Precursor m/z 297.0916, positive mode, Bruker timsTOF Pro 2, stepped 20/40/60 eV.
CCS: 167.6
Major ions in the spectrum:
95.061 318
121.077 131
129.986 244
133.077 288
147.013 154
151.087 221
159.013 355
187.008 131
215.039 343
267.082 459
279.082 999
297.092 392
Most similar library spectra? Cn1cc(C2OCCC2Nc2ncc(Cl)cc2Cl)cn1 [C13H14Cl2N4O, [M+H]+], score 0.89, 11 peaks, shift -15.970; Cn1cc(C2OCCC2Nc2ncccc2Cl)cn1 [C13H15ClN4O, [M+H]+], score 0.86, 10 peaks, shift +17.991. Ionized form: [M+H]+. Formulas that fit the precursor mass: C13H14ClFN4O (+1.0 ppm), C11H18FO6P (+6.1 ppm), C10H17F5O2S (-8.8 ppm), C9H18FN4O2PS (-9.8 ppm); 47 CHNOPSFCl formulas within 10 ppm. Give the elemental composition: C13H14ClFN4O. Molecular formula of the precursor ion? C13H15ClFN4O+. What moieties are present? pyridine, pyrazole, aryl fluoride, aryl chloride. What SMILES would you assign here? Cn1cc(C2OCCC2Nc2ncc(Cl)cc2F)cn1.
